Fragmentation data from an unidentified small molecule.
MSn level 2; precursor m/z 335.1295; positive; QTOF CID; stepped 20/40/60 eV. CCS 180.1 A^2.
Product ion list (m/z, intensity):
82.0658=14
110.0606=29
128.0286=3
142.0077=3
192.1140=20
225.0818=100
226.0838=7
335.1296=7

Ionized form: [M+H]+
Monoisotopic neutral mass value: 334.1212
What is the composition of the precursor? C14H19N6O2S+
Which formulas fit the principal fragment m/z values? 225.0818 C9H13N4OS+; 192.1140 C10H14N3O+; 110.0606 C6H8NO+; 82.0658 C5H8N+
Give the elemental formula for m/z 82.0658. C5H8N+
What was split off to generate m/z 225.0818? C5H6N2O
What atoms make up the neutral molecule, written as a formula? C14H18N6O2S
Equivalents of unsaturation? 9
Groups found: amide, tertiary amine, pyrrolidine
Structure, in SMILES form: Cc1nnc(NC(=O)CN2CCCC2c2noc(C3CC3)n2)s1
